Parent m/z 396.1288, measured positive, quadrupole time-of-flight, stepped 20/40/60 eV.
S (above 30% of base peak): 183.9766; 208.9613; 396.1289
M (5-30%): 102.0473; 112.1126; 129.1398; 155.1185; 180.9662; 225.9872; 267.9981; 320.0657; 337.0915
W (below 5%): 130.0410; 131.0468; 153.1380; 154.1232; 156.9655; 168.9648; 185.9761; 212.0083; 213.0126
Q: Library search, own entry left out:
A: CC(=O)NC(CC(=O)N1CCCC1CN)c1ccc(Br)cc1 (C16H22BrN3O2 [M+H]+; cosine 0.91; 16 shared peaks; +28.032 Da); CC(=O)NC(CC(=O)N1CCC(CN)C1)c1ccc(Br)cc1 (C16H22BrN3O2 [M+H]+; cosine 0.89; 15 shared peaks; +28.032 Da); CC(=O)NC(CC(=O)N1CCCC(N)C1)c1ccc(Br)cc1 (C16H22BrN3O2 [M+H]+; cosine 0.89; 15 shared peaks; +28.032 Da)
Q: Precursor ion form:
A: [M+H]+
Q: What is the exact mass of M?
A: 395.1208
Q: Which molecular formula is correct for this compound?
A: C18H26BrN3O2
Q: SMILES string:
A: CC(=O)NC(CC(=O)N1CCCC(C(C)N)C1)c1ccc(Br)cc1
